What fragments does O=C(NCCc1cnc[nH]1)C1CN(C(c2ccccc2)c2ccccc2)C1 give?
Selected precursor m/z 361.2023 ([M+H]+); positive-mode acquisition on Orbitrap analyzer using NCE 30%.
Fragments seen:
HIGH (> 30 %): m/z 167.0858 [C13H11+]
MID (5–30 %): m/z 91.0543 [C7H7+]	254.1178
